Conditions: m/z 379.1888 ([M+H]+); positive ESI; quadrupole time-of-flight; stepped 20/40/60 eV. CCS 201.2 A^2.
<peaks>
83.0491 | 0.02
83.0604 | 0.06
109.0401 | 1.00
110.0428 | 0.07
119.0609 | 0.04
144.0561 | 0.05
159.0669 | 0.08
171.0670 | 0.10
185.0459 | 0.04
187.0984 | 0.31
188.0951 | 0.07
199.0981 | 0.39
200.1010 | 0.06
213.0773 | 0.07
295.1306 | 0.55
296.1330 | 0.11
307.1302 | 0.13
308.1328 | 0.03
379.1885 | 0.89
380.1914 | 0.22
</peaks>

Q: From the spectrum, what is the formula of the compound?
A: C20H22N6O2
Q: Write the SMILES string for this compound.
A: CCn1c(NC(=O)c2cc(C)nn2C2CCOCC2)nc2cc(C#N)ccc21
